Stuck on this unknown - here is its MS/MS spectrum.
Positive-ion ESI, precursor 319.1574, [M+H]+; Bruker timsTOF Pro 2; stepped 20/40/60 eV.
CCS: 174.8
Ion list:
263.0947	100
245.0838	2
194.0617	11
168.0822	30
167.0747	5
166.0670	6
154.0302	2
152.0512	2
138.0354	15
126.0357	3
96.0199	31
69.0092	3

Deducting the [M+H]+ adduct from the precursor gives 319.1574 - 1.0073 = 318.1501 Da.
Mass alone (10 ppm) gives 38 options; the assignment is C16H19FN4O2, error +2.9 ppm, RDBE 9.
Diagnostic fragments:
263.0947 C12H12FN4O2+, loss of butene (C4H8)
194.0617 C10H9FNO2+, loss of C6H11N3
168.0822 C9H11FNO+, loss of C7H9N3O
166.0670 C9H9FNO+, loss of C7H11N3O
138.0354 C7H5FNO+, loss of C9H15N3O
Bond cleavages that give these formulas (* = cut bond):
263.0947 *n1cnc(C(=O)N2CC(C)Oc3c(F)cccc32)n1
194.0617 *C(=O)N1CC(C)Oc2c(F)cccc21
168.0822 *N1CC(C)Oc2c(F)cccc21
166.0670 *N1CC(C)Oc2c(F)cccc21
Identification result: 4-(1-tert-butyl-1H-1,2,4-triazole-3-carbonyl)-8-fluoro-2-methyl-3,4-dihydro-2H-1,4-benzoxazine (C16H19FN4O2) with SMILES CC1CN(C(=O)c2ncn(C(C)(C)C)n2)c2cccc(F)c2O1.
Isomeric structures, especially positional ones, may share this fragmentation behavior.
